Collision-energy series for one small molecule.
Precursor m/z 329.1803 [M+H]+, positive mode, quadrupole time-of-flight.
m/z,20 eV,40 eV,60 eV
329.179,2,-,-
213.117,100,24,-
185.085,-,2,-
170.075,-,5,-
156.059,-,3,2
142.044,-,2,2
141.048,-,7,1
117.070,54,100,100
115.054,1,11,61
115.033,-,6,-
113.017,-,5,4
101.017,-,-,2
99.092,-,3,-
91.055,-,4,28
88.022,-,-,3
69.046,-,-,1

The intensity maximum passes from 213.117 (C9H17N4S+) at low energy to 117.070 (C9H9+) at high energy.
Question: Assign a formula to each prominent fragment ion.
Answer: 213.117 C9H17N4S+; 117.070 C9H9+; 115.054 C9H7+; 91.055 C7H7+
Question: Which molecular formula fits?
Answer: C18H24N4S
Question: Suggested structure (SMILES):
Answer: CCc1nsc(N2CCCN(C3CCc4ccccc43)CC2)n1
